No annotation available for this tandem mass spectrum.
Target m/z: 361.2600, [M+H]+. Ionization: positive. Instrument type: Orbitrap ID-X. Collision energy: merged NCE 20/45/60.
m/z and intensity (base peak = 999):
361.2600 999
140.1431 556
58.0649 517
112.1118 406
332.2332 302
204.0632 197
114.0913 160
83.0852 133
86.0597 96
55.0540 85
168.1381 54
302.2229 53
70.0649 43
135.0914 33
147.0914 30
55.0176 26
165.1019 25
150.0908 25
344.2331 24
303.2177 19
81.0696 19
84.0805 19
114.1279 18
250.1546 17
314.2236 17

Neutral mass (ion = [M+H]+): 361.2600 - 1.0073 = 360.2527 Da.
Entry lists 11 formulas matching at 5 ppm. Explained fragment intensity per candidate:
C20H32N4O2 +0.5 ppm, 99%
C17H33FN4O3 -2.6 ppm, 87%
C18H37N2O3P -4.0 ppm, 87%
C13H29FN10O +4.8 ppm, 79%
C20H32N4O2 (+0.5 ppm, RDBE 7) gives the best fit to the product ions.
Going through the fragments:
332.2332 C19H30N3O2+, loss of CH3N
168.1381 C10H18NO+, loss of C10H15N3O
140.1431 C9H18N+, loss of C11H15N3O2
114.0913 C6H12NO+, loss of C14H21N3O
112.1118 C7H14N+, loss of C13H19N3O2
86.0597 C4H8NO+, loss of C16H25N3O
83.0852 C6H11+, loss of C14H22N4O2
58.0649 C3H8N+, loss of C17H25N3O2
55.0540 C4H7+, loss of C16H26N4O2
Hence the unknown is CC(C(=O)N(C)C1CCCCC1)n1cnc2c1CCNC21CCOCC1, corresponding to C20H32N4O2.
